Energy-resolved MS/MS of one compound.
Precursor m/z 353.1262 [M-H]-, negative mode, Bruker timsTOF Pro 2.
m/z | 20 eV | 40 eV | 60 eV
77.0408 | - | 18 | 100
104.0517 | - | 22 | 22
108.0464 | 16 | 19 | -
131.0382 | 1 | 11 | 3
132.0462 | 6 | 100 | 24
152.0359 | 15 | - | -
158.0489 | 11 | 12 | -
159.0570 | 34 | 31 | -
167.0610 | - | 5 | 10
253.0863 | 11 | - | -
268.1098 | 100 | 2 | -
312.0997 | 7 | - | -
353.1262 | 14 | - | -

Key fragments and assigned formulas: 167.0610 C11H7N2-, 159.0570 C9H7N2O-, 158.0489 C9H6N2O-, 152.0359 C7H6NO3-, 77.0408 C6H5-
From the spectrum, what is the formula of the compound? C18H18N4O4
Deduced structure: Cc1nocc1C(=O)NC1COCC1Oc1cnn(-c2ccccc2)c1
Title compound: 3-methyl-N-[(3S,4S)-4-[(1-phenyl-1H-pyrazol-4-yl)oxy]oxolan-3-yl]-1,2-oxazole-4-carboxamide
